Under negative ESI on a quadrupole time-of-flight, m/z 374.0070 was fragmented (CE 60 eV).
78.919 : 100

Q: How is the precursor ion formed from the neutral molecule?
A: [M-H]-
Q: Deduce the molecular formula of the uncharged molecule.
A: C14H18BrNO4S
Q: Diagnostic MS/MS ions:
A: 78.919 = bromide
Q: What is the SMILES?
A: Cc1ccc(Br)c(S(=O)(=O)N2CCCC(CC(=O)O)C2)c1
